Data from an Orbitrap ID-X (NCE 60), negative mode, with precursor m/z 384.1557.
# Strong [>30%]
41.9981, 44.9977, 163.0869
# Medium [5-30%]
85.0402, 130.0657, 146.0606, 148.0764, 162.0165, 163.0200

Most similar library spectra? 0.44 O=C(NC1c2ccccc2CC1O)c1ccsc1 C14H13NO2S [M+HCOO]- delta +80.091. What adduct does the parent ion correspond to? [M+HCOO]-. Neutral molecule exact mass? 339.1583. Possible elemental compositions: C7H21F4N9S (-0.5 ppm), C19H21N3O3 (-2.3 ppm), C12H26FN5OS2 (+3.6 ppm), C12H21N9OS (-4.4 ppm); 23 CHNOPSFCl formulas within 5 ppm. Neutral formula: C19H21N3O3. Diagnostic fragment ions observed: 41.9981 = cyanate. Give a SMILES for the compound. O=C(NCCNC(=O)c1ccccc1)NC1c2ccccc2CC1O.
